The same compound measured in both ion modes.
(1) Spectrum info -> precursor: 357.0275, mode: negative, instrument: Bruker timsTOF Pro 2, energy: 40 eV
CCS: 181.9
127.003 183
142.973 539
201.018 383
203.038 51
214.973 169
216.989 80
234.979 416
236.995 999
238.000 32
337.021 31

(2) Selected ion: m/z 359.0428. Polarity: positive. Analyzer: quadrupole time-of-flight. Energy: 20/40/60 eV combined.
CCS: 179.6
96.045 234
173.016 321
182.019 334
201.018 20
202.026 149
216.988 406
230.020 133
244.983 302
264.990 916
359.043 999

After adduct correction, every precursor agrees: 358.0348 from 357.0275 as [M-H]-; 358.0355 from 359.0428 as [M+H]+.
formula: C18H12ClFN2OS
fragments: from the [M-H]- precursor, 236.995 C12H7ClFS-, 234.979 C12H5ClFS-, 201.018 C12H6FS-, 142.973 C6H4ClS-, 127.003 C6H4FS-
smiles: O=C(Nc1ccncc1)c1c(F)cccc1Sc1ccc(Cl)cc1
